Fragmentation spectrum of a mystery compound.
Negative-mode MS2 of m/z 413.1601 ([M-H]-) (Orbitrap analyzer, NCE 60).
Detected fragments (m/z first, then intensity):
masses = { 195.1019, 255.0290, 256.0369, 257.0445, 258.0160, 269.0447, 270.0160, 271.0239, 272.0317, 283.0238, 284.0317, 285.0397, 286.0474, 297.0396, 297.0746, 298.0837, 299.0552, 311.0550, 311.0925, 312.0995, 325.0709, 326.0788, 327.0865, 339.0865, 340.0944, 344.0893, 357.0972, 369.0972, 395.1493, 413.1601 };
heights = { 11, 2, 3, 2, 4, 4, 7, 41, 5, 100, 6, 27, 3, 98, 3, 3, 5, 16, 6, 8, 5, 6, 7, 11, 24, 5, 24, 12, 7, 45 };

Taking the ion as [M-H]-, the neutral mass is 413.1601 + 1.0073 = 414.1674 Da.
How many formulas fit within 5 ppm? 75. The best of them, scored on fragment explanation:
C19H30F4OS2 -0.1 ppm, 93%
C21H28F2O4S -0.6 ppm, 98%
C23H26O7 -1.2 ppm, 98%
Fragment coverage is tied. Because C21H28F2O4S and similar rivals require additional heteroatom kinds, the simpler C23H26O7 is chosen (-1.2 ppm; RDBE 11).
Identify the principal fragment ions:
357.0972 C19H17O7-, loss of butene (C4H8)
340.0944 C19H16O6-, loss of C4H9O
311.0550 C17H11O6-, loss of C6H14O
297.0396 C16H9O6-, loss of C7H16O
285.0397 C15H9O6-, loss of C8H16O
283.0238 C15H7O6-, loss of C8H18O
271.0239 C14H7O6-, loss of C9H18O
Portions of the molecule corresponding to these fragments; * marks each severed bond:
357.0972 *Cc1c(O)cc2oc3cc(O)c(O)c(CCC(C)(C)O)c3c(=O)c2c1O
340.0944 *Cc1c(O)c(O)cc2oc3cc(O)c(CC=C(C)C)c(O)c3c(=O)c12
297.0396 *CCc1c(O)c(O)cc2oc3cc(O)c(C*)c(O)c3c(=O)c12
Identified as Garcinone C (C23H26O7); SMILES: Oc1cc2oc3cc(O)c(CC=C(C)C)c(O)c3c(=O)c2c(CCC(C)(C)O)c1O
Identify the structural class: Benzopyrans
Genus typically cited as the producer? Garcinia
